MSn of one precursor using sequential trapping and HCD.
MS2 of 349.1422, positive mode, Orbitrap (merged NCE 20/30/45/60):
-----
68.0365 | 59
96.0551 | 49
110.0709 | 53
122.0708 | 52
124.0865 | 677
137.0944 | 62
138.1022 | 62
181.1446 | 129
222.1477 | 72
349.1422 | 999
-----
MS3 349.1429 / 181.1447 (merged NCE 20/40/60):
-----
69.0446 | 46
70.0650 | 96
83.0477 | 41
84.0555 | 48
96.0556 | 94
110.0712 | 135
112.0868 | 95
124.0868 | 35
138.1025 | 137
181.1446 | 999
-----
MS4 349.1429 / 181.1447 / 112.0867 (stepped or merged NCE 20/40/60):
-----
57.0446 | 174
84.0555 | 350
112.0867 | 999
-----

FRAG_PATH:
C17H22ClN4O2+, minus C8H5ClO2 gives C9H17N4+, minus C4H7N gives C5H10N3+
Precursor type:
[M+H]+
Provide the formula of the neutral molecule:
C17H21ClN4O2
Proposed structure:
CCn1ccnc1N1CCN(C(=O)COc2ccc(Cl)cc2)CC1
